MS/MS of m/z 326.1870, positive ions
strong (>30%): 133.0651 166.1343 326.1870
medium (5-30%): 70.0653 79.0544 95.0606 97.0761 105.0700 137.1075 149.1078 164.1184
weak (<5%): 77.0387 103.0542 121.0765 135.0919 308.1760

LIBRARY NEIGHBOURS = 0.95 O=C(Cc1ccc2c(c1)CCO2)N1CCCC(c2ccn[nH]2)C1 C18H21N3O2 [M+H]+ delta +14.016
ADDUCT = [M+H]+
CANDIDATE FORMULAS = C19H23N3O2 (+2.1 ppm), C9H21F2N9O2 (+3.4 ppm), C18H28ClNO2 (-3.5 ppm), C12H28FN5S2 (+8.3 ppm); 27 CHNOPSFCl formulas within 10 ppm
FORMULA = C19H23N3O2
FRAGMENTS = 166.1343 C9H16N3+, 133.0651 C9H9O+, 97.0761 C5H9N2+
RDBE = 10
GROUPS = amide, benzene ring, piperidine, pyrazole
SMILES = Cc1cc(C2CCCN(C(=O)Cc3ccc4c(c3)CCO4)C2)n[nH]1
INSTRUMENT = Bruker timsTOF Pro 2
COLLISION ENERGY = stepped 20/40/60 eV
CCS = 173.4
